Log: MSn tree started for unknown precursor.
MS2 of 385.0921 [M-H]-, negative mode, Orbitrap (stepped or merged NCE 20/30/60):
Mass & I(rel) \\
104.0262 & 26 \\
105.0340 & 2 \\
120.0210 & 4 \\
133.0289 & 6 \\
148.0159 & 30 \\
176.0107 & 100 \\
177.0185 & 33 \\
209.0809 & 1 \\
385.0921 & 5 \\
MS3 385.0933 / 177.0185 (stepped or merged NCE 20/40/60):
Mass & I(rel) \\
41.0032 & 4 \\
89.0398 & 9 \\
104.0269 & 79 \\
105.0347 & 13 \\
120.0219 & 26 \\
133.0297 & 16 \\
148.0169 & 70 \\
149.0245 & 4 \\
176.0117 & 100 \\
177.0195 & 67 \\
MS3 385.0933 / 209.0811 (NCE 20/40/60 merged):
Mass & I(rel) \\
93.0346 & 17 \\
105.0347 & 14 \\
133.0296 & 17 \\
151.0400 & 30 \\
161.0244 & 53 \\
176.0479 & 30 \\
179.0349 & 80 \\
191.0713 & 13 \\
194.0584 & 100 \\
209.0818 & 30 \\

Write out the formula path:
C20H17O8-, minus C11H12O4 gives C9H5O4-
C20H17O8-, minus C9H4O4 gives C11H13O4-
Formula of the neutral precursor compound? C20H18O8. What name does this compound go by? Moluccanin. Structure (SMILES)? COc1cc(C2Oc3cc4oc(=O)ccc4cc3OC2CO)cc(OC)c1O. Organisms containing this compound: Aleurites moluccanus.
